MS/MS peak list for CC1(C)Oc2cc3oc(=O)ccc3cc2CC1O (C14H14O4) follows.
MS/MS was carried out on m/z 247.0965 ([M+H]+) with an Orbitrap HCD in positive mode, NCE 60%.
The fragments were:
91.054 146 C7H7+
147.044 235 C9H7O2+
148.052 211 C9H8O2+
155.086 175
158.073 154 C11H10O+
159.007 999
175.040 421 C10H7O3+
176.047 456 C10H8O3+
185.060 164 C12H9O2+
213.055 469 C13H9O3+
214.064 254 C13H10O3+
